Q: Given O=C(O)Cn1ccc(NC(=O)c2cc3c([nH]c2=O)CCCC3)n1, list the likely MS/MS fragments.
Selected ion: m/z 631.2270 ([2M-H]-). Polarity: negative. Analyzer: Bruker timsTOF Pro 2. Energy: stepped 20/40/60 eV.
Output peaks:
data = {94.040: (17, "C4H4N3-"), 191.074: 9, 191.083: (29, "C10H11N2O2-"), 203.084: 16, 253.110: (27, "C14H13N4O-"), 315.110: (100, "C15H15N4O4-")}
CCS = 210.7
